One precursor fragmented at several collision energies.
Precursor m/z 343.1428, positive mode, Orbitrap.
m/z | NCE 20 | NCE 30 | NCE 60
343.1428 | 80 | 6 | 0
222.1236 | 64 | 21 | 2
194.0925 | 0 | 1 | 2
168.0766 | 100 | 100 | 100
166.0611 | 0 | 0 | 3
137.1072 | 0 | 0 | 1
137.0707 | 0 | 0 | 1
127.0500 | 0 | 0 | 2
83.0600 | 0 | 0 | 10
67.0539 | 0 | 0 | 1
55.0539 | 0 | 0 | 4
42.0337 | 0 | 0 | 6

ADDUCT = [M+H]+
FORMULA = C14H22N4O4S
SMILES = Cn1cc(N2CCC(NS(=O)(=O)C3CC3)CC2)c(=O)n(C)c1=O
